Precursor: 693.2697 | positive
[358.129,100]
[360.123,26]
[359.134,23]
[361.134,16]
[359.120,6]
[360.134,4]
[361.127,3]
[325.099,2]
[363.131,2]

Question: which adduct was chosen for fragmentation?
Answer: [2M+Na]+
Question: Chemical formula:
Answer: C17H22ClN3O2
Question: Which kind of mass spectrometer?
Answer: Bruker timsTOF Pro 2
Question: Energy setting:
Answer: 40 eV
Question: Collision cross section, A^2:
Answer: 272.4
